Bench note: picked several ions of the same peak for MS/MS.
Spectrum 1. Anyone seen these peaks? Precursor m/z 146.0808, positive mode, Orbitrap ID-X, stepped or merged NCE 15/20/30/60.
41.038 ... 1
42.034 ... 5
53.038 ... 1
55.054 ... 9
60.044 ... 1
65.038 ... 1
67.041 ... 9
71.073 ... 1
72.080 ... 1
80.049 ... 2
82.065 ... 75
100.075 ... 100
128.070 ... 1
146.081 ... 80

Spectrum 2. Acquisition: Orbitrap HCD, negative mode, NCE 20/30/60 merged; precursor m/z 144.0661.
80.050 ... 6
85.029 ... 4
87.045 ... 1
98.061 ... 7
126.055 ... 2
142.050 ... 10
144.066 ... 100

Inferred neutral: 145.0735 from 146.0808 as [M+H]+, 145.0734 from 144.0661 as [M-H]-
- Candidate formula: C6H11NO3
- Annotated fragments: from the [M+H]+ precursor, 100.075 C5H10NO+; 82.065 C5H8N+; 67.041 C4H5N+; 55.054 C4H7+; 42.034 C2H4N+
- Can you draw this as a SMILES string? C1NC(C)(C(=O)O)CC1O
